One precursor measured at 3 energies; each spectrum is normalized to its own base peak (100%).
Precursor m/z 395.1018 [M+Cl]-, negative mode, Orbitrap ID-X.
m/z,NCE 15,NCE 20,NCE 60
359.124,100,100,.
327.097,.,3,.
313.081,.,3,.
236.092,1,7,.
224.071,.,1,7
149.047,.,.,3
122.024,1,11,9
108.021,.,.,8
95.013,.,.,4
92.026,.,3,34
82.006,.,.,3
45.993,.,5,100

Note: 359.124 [C18H19N2O6-] is the top peak at low CE, replaced by 45.993 [NO2-] once the energy is high.
{"fragments": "359.124 C18H19N2O6-, 122.024 C6H4NO2-, 45.993 NO2-", "formula": "C18H20N2O6", "class": "Organoheterocyclic compounds > Pyridines and derivatives > Hydropyridines", "name": "nitrendipine", "smiles": "CCOC(=O)C1=C(C)NC(C)=C(C(=O)OC)C1c1cccc([N+](=O)[O-])c1"}
